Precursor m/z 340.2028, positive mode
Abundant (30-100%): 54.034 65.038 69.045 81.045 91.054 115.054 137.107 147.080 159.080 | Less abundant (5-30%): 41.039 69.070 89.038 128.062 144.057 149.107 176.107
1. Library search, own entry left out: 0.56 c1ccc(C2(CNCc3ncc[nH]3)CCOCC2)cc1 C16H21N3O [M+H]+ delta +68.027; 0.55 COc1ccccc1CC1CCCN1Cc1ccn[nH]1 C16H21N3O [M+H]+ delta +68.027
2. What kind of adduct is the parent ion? [M+H]+
3. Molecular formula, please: C20H25N3O2
4. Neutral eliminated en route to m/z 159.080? C9H15N3O
5. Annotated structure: COc1cccc2c1C(C(=O)NCc1cnn(CC3CCC3)c1)CC2
6. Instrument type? Orbitrap ID-X, MSn scans merged into one pseudo-MS2
7. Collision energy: stepped or merged NCE 20/30/40/60
